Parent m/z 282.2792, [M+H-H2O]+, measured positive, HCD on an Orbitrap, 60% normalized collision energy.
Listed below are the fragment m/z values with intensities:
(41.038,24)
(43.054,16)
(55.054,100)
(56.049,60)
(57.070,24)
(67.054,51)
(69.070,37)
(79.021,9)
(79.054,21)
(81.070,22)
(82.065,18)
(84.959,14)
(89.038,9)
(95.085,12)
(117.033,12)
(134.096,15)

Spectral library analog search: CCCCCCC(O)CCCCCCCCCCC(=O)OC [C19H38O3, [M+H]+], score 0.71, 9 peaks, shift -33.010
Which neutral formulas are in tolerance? C18H37NO2 (+0.2 ppm)
Based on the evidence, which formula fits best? C18H37NO2
Which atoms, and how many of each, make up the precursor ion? C18H36NO+
Substructure-indicative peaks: 57.070 = butyl cation
Enter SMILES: CCCCCCCCCCCCCC=CC(O)C(N)CO
Name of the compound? sphingosine
Detected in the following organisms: Homo sapiens
